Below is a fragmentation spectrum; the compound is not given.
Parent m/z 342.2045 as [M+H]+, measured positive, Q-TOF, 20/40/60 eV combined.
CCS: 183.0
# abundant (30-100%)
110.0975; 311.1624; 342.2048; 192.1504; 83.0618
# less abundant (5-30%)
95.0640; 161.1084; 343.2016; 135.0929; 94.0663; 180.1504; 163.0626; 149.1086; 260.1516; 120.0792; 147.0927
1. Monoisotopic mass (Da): 341.1964
2. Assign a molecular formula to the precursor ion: C17H24N7O+
3. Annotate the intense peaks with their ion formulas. 311.1624 C16H19N6O+; 192.1504 C11H18N3+; 110.0975 C7H12N+
4. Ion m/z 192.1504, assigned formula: C11H18N3+
5. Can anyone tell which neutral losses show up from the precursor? CH5N (methylamine) to 311.1624
6. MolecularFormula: C17H23N7O
7. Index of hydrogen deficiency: 10
8. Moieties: tertiary amine, aniline nitrogen, piperidine, imidazole, pyrimidine
9. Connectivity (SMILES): c1ncc(C2C(CNc3ncnc4onc(C)c34)CCCN2C)n1C
